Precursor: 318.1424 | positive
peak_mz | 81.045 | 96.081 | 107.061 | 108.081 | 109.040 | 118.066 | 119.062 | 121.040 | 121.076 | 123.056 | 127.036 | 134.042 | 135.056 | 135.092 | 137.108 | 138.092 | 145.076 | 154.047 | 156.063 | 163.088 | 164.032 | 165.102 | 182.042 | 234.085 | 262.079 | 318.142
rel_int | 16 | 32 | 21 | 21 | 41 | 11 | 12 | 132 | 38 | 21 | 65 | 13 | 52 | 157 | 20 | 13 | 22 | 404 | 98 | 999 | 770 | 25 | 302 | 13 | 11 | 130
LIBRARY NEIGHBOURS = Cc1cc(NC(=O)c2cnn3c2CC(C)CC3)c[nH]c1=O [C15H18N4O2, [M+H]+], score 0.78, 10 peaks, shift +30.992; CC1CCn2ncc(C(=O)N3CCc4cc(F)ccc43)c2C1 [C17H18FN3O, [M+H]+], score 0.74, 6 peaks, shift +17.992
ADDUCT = [M+H]+
FORMULA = C17H17F2N3O
FRAGMENTS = 164.032 C9H4F2N+; 163.088 C9H11N2O+; 154.047 C8H6F2N+
SMILES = CC1CCn2ncc(C(=O)N3CCc4cc(F)c(F)cc43)c2C1
NAME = 5,6-difluoro-1-{5-methyl-4H,5H,6H,7H-pyrazolo[1,5-a]pyridine-3-carbonyl}-2,3-dihydro-1H-indole
INSTRUMENT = Bruker timsTOF Pro 2
COLLISION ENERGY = 40 eV
CCS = 175.8
